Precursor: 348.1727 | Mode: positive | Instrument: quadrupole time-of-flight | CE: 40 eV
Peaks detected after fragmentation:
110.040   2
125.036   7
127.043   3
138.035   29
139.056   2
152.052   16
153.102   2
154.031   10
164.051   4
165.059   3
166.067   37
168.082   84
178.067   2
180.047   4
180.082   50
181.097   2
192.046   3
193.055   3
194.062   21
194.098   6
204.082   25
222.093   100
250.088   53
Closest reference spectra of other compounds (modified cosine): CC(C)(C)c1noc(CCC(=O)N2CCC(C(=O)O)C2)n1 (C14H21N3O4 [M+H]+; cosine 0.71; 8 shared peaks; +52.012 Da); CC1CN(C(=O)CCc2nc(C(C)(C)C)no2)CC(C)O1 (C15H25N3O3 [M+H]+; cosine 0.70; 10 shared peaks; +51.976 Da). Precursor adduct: [M+H]+. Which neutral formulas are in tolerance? C12H28Cl2FN5O (-0.2 ppm), C18H22FN3O3 (+2.6 ppm), C11H19F2N9O2 (+7.0 ppm); 52 CHNOPSFCl formulas within 10 ppm. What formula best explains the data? C18H22FN3O3. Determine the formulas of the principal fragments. 222.093 C12H13FNO2+, 204.082 C12H11FNO+, 194.062 C10H9FNO2+, 180.082 C10H11FNO+, 168.082 C9H11FNO+, 166.067 C9H9FNO+, 152.052 C8H7FNO+, 138.035 C7H5FNO+. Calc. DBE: 9. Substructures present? amide; benzene ring; aryl fluoride. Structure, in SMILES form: CC1CN(C(=O)CCc2nc(C(C)(C)C)no2)c2cccc(F)c2O1.
